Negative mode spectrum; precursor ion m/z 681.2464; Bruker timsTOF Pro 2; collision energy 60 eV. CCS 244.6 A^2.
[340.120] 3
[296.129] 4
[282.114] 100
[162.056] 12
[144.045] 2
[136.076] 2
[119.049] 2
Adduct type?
[2M-H]-
Give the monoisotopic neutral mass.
341.1263
From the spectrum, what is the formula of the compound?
C19H19NO5
Annotated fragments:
340.120 C19H18NO5-; 296.129 C18H18NO3-; 282.114 C17H16NO3-; 162.056 C9H8NO2-
Output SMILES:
O=C(O)COc1ccc(CCNC(=O)C2Cc3ccccc3O2)cc1
